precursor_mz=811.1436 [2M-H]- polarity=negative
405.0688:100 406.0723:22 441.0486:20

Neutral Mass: 406.0769
Formula: C17H18N4O4S2
Precursor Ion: C34H35N8O8S4-
Instrument: Bruker timsTOF Pro 2
Collision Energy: 20 eV
Ccs: 256.7
